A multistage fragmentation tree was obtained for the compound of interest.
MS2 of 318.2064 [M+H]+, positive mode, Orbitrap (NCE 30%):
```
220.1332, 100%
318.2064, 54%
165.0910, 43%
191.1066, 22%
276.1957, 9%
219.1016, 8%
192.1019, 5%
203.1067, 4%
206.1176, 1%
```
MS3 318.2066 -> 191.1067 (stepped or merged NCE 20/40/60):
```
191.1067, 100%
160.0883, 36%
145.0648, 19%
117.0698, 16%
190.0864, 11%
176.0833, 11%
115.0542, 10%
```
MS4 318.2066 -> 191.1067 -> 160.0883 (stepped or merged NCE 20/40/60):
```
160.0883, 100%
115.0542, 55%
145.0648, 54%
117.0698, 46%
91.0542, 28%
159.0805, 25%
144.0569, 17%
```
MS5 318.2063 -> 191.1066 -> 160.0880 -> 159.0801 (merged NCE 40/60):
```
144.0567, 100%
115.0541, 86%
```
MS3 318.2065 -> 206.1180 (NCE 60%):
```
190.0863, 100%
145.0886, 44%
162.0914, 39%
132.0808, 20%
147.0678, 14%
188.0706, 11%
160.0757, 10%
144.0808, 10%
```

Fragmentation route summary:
C19H28NO3+ -(C7H13NO)-> C12H15O2+ -(CH3O)-> C11H12O+ -(H)-> C11H11O+
C19H28NO3+ -(C7H12O)-> C12H16NO2+
{"formula": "C19H27NO3", "class": "Organoheterocyclic compounds / Tetrahydroisoquinolines", "smiles": "COc1cc2c(cc1OC)C1CC(=O)C(CC(C)C)CN1CC2", "name": "Tetrabenazine"}
